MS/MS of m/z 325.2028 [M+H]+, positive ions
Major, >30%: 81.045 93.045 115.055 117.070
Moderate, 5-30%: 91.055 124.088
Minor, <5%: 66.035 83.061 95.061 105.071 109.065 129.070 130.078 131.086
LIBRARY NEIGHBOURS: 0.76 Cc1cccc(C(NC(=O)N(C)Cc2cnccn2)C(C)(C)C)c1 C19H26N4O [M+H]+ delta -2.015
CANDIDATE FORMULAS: C16H33FOS2 (-0.5 ppm), C19H24N4O (+1.6 ppm), C15H29FO6 (+2.2 ppm), C9H25FN10S (-4.1 ppm), C18H29ClN2O (-4.1 ppm); 25 CHNOPSFCl formulas within 10 ppm
FORMULA: C19H24N4O
PRECURSOR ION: C19H25N4O+
DIAGNOSTIC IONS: 91.055 = benzyl/tropylium
SMILES: CC1CCCc2ccccc2C1NC(=O)N(C)Cc1cnccn1
INSTRUMENT: Bruker timsTOF Pro 2
COLLISION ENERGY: 60 eV
CCS: 180.3
